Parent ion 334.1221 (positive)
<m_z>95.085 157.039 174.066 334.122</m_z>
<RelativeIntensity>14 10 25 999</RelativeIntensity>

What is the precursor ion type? [M+H]+. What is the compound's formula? C16H19N3O3S. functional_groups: amide; sulfone; pyridine. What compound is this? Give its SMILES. CC1(C)CC(NC(=O)c2ccnc3ccncc23)CCS1(=O)=O. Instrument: Orbitrap ID-X. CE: NCE 20%.
